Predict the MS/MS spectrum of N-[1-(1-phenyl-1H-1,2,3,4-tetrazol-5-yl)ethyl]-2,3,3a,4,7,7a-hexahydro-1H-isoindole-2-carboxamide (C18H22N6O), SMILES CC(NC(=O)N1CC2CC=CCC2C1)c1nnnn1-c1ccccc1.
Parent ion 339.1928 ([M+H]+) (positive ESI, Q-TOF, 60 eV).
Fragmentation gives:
77.0389,46% [C6H5+];79.0547,100% [C6H7+];91.0546,58% [C7H7+];92.0498,10% [C6H6N+];93.0701,24% [C7H9+];105.0702,22% [C8H9+];107.0858,24% [C8H11+];145.0762,10% [C9H9N2+]
CCS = 185.9
